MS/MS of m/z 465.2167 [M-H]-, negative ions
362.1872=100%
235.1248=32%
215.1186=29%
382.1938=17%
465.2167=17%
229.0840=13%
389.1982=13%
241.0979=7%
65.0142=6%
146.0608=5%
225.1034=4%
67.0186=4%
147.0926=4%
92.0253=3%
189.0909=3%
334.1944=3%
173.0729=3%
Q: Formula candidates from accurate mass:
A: C23H27FN8O2 (-0.3 ppm), C17H33Cl2FN10 (-2.4 ppm), C21H39Cl2F3O3 (+2.4 ppm); 95 CHNOPSFCl formulas within 5 ppm
Q: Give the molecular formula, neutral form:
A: C23H27FN8O2
Q: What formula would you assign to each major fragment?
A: 235.1248 C13H16FN2O-, 229.0840 C10H9N6O-, 215.1186 C13H15N2O-
Q: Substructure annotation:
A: amide, benzene ring, piperidine, aryl fluoride
Q: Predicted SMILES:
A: c1cc2nnnn2nc1N1CCC(C(=O)Nc2ccc(F)c(NC(=O)C3CCCCC3)c2)CC1
Q: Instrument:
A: Orbitrap ID-X
Q: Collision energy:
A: 30% (normalized)
